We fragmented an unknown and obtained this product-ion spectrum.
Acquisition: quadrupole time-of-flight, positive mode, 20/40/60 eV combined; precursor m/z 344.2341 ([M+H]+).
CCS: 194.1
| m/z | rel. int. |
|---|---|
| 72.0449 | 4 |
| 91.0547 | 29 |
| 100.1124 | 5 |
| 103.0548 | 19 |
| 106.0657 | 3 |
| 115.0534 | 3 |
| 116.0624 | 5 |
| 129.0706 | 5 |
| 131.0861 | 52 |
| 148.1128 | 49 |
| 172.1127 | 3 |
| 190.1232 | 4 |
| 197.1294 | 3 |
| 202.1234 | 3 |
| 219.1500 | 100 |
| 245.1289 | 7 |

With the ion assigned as [M+H]+, the free molecule has mass 344.2341 - 1.0073 = 343.2268.
Note: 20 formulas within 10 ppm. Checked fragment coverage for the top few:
C20H29N3O2 +2.5 ppm, 99%
C15H30ClN7 +5.0 ppm, 68%
C13H26FN9O +7.0 ppm, 94%
C25H29N -9.3 ppm, 58%
Most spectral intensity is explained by C20H29N3O2; it sits at +2.5 ppm with RDBE 8.
MS2 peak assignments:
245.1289 C14H17N2O2+, loss of C6H13N
219.1500 C13H19N2O+, loss of C7H11NO
148.1128 C10H14N+, loss of C10H16N2O2
131.0861 C10H11+, loss of C10H19N3O2
116.0624 C9H8+, loss of C11H22N3O2
103.0548 C8H7+, loss of C12H23N3O2
91.0547 C7H7+, loss of C13H23N3O2
Candidate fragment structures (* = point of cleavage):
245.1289 *C(=O)NCCC(=O)NCC1(c2ccccc2)CC1
219.1500 *NCCC(=O)NCC1(c2ccccc2)CC1
148.1128 *NCC1(c2ccccc2)CC1
131.0861 *CC1(c2ccccc2)CC1
The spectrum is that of 3-[(cyclohexylcarbamoyl)amino]-N-[(1-phenylcyclopropyl)methyl]propanamide, C20H29N3O2, SMILES O=C(CCNC(=O)NC1CCCCC1)NCC1(c2ccccc2)CC1.
